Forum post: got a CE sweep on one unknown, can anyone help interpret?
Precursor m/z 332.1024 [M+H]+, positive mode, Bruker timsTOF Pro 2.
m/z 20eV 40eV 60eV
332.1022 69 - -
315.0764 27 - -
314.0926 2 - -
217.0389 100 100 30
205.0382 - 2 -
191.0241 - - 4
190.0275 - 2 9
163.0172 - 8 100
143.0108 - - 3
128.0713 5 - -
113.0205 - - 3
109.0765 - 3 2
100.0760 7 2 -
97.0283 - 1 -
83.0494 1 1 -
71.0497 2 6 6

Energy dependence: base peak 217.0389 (C9H5F4N2+) at low CE -> 163.0172 (C7H3F4+) at high CE.
{"fragments": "315.0764 C14H11F4N2O2+, 217.0389 C9H5F4N2+, 163.0172 C7H3F4+", "formula": "C14H13F4N3O2", "name": "1-[(2S,3S)-2-{3-[5-fluoro-2-(trifluoromethyl)phenyl]-1,2,4-oxadiazol-5-yl}oxolan-3-yl]methanamine", "smiles": "NCC1CCOC1c1nc(-c2cc(F)ccc2C(F)(F)F)no1"}
